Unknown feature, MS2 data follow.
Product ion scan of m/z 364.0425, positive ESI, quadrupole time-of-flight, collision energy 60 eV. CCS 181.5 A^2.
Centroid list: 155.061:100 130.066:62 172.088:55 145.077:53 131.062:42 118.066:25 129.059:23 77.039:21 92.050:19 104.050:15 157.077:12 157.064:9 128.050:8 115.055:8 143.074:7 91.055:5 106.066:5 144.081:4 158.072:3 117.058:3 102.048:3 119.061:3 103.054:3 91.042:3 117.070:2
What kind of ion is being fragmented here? [M+H]+
What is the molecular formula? C15H13N3O4S2
Output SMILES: Cc1cc(NS(=O)(=O)c2ccc(C(=O)O)s2)nn1-c1ccccc1
Exam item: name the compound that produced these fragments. 5-[(5-methyl-1-phenyl-1H-pyrazol-3-yl)sulfamoyl]thiophene-2-carboxylic acid
